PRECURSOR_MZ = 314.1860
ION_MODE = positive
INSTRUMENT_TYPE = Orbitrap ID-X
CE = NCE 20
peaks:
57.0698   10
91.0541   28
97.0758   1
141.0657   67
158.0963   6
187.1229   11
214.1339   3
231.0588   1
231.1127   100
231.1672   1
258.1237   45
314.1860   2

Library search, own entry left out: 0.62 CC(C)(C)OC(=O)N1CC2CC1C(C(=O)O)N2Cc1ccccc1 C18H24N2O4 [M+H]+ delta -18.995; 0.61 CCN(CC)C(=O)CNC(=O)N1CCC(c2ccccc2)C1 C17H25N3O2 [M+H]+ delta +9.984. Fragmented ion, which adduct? [M+H]+. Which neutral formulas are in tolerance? C18H23N3O2 (-1.0 ppm), C10H27N5O4S (+1.1 ppm), C13H23F4N3O (+3.2 ppm), C13H26F3N3S (-3.9 ppm); 13 CHNOPSFCl formulas within 5 ppm. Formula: C18H23N3O2. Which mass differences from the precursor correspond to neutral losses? C4H8 (butene) to 258.1237. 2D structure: CC(C)(C)OC(=O)N1CC2CC1C(C#N)N2Cc1ccccc1.
